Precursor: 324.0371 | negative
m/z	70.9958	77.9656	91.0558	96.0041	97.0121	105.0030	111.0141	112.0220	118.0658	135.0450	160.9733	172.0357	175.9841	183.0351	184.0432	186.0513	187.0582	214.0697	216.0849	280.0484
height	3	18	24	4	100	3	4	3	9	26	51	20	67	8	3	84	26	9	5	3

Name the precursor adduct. [M-H]-. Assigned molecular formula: C14H15NO4S2. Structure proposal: N(CCc1ccc(C(=O)O)cc1)S(=O)(=O)c1sccc1C. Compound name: 4-[2-(3-methylthiophene-2-sulfonamido)ethyl]benzoic acid. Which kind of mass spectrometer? Bruker timsTOF Pro 2. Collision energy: 40 eV. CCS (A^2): 168.5.
